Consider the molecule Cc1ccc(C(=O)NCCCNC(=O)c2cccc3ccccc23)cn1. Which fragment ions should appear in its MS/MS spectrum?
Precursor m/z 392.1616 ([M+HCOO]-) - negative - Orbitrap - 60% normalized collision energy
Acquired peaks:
41.9980 | 1.00 <CNO->
44.9977 | 0.83
92.0499 | 0.21 <C6H6N->
135.0557 | 0.09 <C7H7N2O->
170.0603 | 0.05 <C11H8NO->
